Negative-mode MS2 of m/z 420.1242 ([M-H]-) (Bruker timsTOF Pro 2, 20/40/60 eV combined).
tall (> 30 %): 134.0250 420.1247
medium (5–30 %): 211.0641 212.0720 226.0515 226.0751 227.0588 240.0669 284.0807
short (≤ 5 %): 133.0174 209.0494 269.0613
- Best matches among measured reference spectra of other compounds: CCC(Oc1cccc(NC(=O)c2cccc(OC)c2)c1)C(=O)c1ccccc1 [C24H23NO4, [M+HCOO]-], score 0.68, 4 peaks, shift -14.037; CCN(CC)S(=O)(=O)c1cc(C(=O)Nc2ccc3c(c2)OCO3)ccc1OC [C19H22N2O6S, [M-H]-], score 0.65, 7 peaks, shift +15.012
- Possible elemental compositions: C19H23N3O6S (+1.7 ppm), C14H27ClF3N5S2 (-8.0 ppm), C22H19N3O6 (+9.7 ppm); 178 CHNOPSFCl formulas within 10 ppm
- Anyone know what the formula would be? C19H23N3O6S
- What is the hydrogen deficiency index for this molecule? 10
- Notes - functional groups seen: amide; phenol; sulfonamide; benzene ring
- Propose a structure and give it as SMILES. CCN(CC)S(=O)(=O)c1ccc(O)c(NC(=O)c2cccc(OCC(N)=O)c2)c1
